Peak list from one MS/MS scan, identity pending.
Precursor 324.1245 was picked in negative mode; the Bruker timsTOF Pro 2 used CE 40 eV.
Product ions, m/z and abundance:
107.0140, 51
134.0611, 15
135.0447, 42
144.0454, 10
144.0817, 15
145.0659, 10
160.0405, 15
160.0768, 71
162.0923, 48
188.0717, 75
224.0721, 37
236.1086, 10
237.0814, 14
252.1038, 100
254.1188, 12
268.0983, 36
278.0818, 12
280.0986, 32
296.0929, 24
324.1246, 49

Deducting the [M-H]- adduct from the precursor gives 324.1245 + 1.0073 = 325.1318 Da.
Q: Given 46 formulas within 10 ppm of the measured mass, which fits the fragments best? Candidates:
C12H19N7O2S -1.0 ppm, 100%
C19H19NO4 +1.1 ppm, 100%
C13H20N5O3P +4.3 ppm, 100%
C12H16FN7O3 +5.9 ppm, 100%
Tied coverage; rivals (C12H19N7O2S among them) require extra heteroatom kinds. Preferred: C19H19NO4, +1.1 ppm, RDBE 11.
What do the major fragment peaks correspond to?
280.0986 C17H14NO3-, loss of C2H4O
268.0983 C16H14NO3-, loss of C3H4O
252.1038 C16H14NO2-, loss of C3H4O2
224.0721 C14H10NO2-, loss of C5H8O2
188.0717 C11H10NO2-, loss of C8H8O2
162.0923 C10H12NO-, loss of C9H6O3
160.0768 C10H10NO-, loss of C9H8O3
135.0447 C8H7O2-, loss of C11H11NO2
107.0140 C6H3O2-, loss of C13H15NO2
Pieces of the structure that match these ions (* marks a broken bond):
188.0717 *C(=O)N1CCC(C)c2cccc(O)c21
162.0923 *N1CCC(C)c2cccc(O)c21
160.0768 *N1CCC(C)c2cccc(O)c21
135.0447 *c1ccc2c(c1)OCCO2
The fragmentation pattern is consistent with O1CCOc2cc(C(=O)N3CCC(C)c4cccc(O)c43)ccc21, formula C19H19NO4.
